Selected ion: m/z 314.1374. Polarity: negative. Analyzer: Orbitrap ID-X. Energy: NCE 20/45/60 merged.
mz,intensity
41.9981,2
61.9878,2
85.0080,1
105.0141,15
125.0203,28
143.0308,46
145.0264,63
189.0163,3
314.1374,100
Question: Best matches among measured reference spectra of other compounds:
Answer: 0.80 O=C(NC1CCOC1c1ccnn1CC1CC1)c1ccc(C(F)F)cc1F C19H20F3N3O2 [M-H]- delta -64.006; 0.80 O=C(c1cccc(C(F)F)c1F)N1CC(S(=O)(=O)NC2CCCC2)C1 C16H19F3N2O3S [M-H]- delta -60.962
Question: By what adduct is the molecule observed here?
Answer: [M-H]-
Question: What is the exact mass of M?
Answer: 315.1446
Question: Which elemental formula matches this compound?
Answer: C16H20F3NO2
Question: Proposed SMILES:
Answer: CC(C)(NC(=O)c1ccc(C(F)F)c(F)c1)C1CCOCC1
